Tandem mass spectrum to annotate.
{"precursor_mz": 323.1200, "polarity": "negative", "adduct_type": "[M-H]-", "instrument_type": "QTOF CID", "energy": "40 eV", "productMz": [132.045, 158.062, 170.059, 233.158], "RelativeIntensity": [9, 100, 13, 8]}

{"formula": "C19H17FN2O2", "smiles": "O=C(c1ccc(CF)cc1)N1CCC2(C1)C(=O)Nc1ccccc12"}
